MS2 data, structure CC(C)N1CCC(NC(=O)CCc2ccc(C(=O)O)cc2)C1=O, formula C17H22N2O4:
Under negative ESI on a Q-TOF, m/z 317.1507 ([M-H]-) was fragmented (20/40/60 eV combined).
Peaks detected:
short	131.0494
medium	273.1594
tall	99.0557	231.1141	317.1501
CCS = 183.7
